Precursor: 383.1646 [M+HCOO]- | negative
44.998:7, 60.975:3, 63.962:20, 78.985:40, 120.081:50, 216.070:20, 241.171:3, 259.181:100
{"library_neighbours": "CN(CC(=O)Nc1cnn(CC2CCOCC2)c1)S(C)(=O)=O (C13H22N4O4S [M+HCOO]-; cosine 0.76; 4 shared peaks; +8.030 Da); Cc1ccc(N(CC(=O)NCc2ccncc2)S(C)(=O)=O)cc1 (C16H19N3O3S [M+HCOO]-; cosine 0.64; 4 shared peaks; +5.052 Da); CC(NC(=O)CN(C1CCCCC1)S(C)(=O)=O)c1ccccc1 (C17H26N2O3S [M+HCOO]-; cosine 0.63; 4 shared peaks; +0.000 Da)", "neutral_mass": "338.1664", "formula": "C17H26N2O3S", "precursor_ion": "C18H27N2O5S-", "fragments": "259.181 C16H23N2O-; 216.070 C9H14NO3S-; 120.081 C8H10N-; 78.985 CH3O2S-; 63.962 O2S-", "smiles": "Cc1ccc(C)c(NC(=O)CN(C2CCCCC2)S(C)(=O)=O)c1", "name": "2-[cyclohexyl(methylsulfonyl)amino]-N-(2,5-dimethylphenyl)acetamide", "instrument": "Orbitrap ID-X", "collision_energy": "NCE 60"}
